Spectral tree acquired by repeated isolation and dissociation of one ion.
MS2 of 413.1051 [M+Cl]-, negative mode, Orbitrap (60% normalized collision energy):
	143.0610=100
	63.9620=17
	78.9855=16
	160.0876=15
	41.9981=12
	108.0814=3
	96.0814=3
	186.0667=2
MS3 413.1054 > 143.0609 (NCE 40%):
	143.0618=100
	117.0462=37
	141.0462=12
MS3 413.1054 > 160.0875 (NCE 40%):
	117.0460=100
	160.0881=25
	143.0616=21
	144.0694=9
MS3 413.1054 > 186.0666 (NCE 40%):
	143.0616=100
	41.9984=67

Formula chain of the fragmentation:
C17H22ClN4O4S- -(C8H12ClNO4S)-> C9H10N3-
C17H22ClN4O4S- -(C7H14ClNO3S)-> C10H8N3O-
- Candidate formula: C17H22N4O4S
- Putative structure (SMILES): CC(NC(=O)N1CCOC2(CCS(=O)(=O)C2)C1)c1nc2ccccc2[nH]1
